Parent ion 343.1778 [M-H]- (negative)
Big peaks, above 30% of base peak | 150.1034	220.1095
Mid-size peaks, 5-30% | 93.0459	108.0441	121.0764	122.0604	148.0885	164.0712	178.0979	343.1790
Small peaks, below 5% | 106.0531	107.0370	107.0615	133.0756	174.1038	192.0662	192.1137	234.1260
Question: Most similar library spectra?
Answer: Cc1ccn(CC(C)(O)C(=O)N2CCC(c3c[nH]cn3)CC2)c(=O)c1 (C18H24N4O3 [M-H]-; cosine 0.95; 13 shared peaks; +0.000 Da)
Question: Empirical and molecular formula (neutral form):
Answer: C18H24N4O3
Question: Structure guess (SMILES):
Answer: Cc1ccn(CC(C)(O)C(=O)N2CCC(c3ncc[nH]3)CC2)c(=O)c1
Question: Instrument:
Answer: Bruker timsTOF Pro 2
Question: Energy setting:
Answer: 20/40/60 eV combined
Question: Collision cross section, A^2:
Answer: 193.3
